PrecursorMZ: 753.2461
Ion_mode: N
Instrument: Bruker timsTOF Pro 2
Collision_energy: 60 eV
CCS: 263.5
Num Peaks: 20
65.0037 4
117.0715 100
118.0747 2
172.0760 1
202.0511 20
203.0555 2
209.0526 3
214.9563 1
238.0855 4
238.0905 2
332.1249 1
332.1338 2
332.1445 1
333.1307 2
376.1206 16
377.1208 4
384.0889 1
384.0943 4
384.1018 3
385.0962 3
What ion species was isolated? [2M-H]-
Elemental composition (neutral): C22H19NO5
What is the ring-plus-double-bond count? 14
Groups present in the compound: carboxylic acid; amide; benzene ring; pyrrolidine; furan
Compound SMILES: O=C(O)C1CN(C(=O)c2ccc(Oc3ccccc3)o2)CC1c1ccccc1
